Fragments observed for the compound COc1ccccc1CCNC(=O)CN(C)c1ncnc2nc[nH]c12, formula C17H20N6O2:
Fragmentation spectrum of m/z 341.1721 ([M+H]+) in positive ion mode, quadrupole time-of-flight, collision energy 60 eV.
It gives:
108.0560(12) 118.0410(8) 119.0350(11)[C5H3N4+] 121.0515(24)[C5H5N4+] 134.0593(13)[C8H8NO+] 135.0670(47) 148.0622(10)[C6H6N5+] 162.0783(100)[C7H8N5+]
CCS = 178.6
